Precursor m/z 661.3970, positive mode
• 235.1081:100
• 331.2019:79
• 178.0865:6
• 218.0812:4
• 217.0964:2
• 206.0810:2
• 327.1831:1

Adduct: [2M+H]+
Neutral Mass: 330.1943
Formula: C19H26N2O3
Fragments: 331.2019 C19H27N2O3+; 235.1081 C12H15N2O3+; 218.0812 C12H12NO3+; 178.0865 C10H12NO2+
Smiles: C1CCCC(NC(=O)COc2cccc(N3CCCC3=O)c2)CC1
Instrument: Bruker timsTOF Pro 2
Collision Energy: 40 eV
Ccs: 256.0
